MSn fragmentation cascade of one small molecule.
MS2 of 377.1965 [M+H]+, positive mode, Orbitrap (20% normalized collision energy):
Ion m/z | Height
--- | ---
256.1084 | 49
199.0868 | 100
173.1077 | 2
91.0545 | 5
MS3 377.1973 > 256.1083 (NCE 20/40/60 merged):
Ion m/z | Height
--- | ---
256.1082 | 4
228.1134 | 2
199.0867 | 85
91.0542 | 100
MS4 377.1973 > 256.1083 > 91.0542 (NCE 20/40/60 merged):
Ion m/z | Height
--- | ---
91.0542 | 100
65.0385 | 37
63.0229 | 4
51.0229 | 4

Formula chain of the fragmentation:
C22H25N4O2+ -(C8H11N)-> C14H14N3O2+ -(C7H7N3O2)-> C7H7+
What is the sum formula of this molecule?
C22H24N4O2
Output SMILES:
Cc1cccc(C)c1NC(=O)CNC(=O)c1cnn(Cc2ccccc2)c1C
